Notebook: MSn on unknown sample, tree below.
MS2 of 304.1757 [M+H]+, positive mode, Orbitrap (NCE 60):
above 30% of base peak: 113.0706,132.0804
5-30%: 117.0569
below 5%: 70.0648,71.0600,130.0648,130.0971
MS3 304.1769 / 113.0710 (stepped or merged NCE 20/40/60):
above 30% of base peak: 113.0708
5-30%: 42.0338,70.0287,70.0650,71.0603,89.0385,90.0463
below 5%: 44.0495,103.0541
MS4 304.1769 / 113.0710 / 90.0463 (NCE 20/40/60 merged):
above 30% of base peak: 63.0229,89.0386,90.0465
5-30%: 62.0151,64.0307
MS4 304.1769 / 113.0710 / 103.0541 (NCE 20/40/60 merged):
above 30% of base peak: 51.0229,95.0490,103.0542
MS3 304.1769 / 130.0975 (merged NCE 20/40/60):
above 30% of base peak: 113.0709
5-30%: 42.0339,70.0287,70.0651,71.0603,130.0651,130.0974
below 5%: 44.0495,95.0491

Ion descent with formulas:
C15H22N5O2+, minus C10H13N3O gives C5H9N2O+
C15H22N5O2+, minus C10H10N2O gives C5H12N3O+
Q: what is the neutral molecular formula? C15H21N5O2
SMILES: O=C(NCCN1CCNC1=O)NC1CCCc2cccnc21
